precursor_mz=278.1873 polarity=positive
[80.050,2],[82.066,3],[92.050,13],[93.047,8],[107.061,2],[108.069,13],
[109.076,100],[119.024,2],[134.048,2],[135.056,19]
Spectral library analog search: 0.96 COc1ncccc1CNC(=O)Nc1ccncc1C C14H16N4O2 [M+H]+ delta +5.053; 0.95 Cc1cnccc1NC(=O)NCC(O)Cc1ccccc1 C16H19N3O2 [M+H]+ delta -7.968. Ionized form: [M+H]+. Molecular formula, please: C15H23N3O2. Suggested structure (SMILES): Cc1cc(NC(=O)NC2CC(C)(C)OC2(C)C)ccn1. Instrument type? Bruker timsTOF Pro 2. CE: 60 eV.
